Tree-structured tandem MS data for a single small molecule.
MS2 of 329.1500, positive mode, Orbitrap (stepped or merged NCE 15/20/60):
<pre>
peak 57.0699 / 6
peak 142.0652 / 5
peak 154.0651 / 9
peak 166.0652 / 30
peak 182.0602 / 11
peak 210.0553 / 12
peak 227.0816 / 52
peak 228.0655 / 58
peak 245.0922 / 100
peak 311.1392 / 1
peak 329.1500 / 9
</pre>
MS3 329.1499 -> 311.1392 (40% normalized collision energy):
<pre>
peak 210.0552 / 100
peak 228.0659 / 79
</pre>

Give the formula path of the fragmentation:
C18H21N2O4+ -(H2O)-> C18H19N2O3+
Q: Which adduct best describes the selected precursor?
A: [M+H]+
Q: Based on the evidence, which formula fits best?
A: C18H20N2O4
Q: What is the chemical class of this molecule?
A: Pyridinecarboxylic acids and derivatives
Q: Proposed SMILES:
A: CC(C)CC(=O)n1cc(C(N)=O)c(=O)cc1C(O)c1ccccc1
